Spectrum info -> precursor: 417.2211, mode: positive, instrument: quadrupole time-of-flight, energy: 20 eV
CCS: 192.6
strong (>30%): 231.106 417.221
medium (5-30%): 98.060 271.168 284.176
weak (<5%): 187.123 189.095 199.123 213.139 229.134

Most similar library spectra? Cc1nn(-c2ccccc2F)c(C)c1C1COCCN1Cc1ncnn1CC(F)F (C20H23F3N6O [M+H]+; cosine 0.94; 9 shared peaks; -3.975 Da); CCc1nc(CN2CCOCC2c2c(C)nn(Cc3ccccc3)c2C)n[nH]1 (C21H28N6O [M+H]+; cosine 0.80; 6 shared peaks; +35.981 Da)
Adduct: [M+H]+
Molecule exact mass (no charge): 416.2136
Which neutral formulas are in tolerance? C21H26F2N6O (+0.5 ppm), C19H31F2N4O2P (-3.5 ppm), C28H32OS (-8.6 ppm); 102 CHNOPSFCl formulas within 10 ppm
Identify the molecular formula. C21H26F2N6O
Which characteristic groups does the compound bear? tertiary amine, benzene ring, morpholine, pyrazole
Title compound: 3-(1-benzyl-3,5-dimethyl-1H-pyrazol-4-yl)-4-{[1-(2,2-difluoroethyl)-1H-1,2,4-triazol-5-yl]methyl}morpholine
Suggested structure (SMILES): Cc1nn(Cc2ccccc2)c(C)c1C1COCCN1Cc1ncnn1CC(F)F
